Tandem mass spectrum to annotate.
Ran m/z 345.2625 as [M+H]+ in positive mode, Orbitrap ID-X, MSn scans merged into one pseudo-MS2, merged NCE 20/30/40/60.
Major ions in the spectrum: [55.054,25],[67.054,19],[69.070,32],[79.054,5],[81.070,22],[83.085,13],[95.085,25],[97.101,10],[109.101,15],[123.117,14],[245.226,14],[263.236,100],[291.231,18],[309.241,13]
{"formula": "C19H36O5", "class": "Fatty acids and conjugates", "smiles": "CC(C)(CCCCCC(O)CCCCCC(C)(C)C(=O)O)C(=O)O", "name": "bempedoic acid"}
